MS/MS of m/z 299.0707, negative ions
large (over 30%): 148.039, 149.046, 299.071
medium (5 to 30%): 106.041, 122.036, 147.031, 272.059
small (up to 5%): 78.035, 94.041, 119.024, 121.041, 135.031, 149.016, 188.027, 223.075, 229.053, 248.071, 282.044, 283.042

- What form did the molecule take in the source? [M-H]-
- Possible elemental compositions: C7H15Cl2FN8 (-0.3 ppm), C15H13ClN4O (+0.6 ppm), C10H15F3N2O3S (+8.1 ppm), C10H19ClFN2O3P (-8.7 ppm); 57 CHNOPSFCl formulas within 10 ppm
- Molecular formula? C15H13ClN4O
- Interpreted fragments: 149.046 C6H5N4O-, 148.039 C6H4N4O-, 122.036 C5H4N3O-
- double_bond_equivalents: 11
- What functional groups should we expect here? benzene ring; pyrimidine; aryl chloride
- Identify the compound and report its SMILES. Cc1noc2ncnc(NC3CCc4c(Cl)cccc43)c12
- Instrument: Bruker timsTOF Pro 2
- CE: stepped 20/40/60 eV
- Collision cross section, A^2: 168.9
